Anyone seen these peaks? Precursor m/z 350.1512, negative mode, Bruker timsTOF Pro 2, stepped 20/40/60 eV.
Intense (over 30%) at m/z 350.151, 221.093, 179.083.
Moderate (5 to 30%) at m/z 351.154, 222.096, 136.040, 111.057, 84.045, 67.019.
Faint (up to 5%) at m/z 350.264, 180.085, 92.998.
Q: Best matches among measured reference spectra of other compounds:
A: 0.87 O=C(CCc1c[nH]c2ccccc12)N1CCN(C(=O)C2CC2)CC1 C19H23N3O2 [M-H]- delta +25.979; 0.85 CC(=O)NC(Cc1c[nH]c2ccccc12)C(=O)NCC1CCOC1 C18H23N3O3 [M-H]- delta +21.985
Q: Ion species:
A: [M-H]-
Q: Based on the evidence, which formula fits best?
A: C20H21N3O3
Q: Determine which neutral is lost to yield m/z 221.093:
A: C9H7N
Q: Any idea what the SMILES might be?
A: O=C(CCc1c[nH]c2ccccc12)N1CCN(C(=O)c2ccco2)CC1
Q: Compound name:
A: 1-[4-(furan-2-carbonyl)piperazin-1-yl]-3-(1H-indol-3-yl)propan-1-one
